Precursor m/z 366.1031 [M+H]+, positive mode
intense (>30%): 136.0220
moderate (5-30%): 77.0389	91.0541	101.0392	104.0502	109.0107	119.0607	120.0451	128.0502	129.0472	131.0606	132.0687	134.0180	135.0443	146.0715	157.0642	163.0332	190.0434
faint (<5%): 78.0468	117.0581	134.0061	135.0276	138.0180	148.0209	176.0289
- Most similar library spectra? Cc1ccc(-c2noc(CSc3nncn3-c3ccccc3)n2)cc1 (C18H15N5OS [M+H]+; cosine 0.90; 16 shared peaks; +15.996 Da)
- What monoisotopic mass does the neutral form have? 365.0946
- Anyone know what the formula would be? C18H15N5O2S
- For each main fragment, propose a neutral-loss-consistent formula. 190.0434 C9H8N3S+; 146.0715 C8H8N3+; 132.0687 C8H8N2+; 131.0606 C8H7N2+; 77.0389 C6H5+
- Diagnostic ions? 77.0389 = phenyl
- What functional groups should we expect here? methoxy, thioether, benzene ring
- SMILES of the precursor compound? n1ncn(-c2ccccc2)c1SCc1nc(-c2ccccc2OC)no1
- Instrument: Bruker timsTOF Pro 2
- CE: 60 eV
- CCS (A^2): 183.3
